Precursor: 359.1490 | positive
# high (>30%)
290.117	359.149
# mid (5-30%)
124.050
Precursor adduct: [M+H]+. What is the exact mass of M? 358.1423. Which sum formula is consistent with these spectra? C13H22N6O4S. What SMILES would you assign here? O=C(CCn1cncn1)N1CCN(S(=O)(=O)N2CCOCC2)CC1. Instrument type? Orbitrap ID-X. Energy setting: NCE 20%.
